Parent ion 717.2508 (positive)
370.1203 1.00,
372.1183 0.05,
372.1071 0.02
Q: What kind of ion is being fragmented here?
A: [2M+Na]+
Q: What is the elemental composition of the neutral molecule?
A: C17H21N3O3S
Q: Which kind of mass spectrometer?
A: Bruker timsTOF Pro 2
Q: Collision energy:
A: 20 eV
Q: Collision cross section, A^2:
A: 258.5
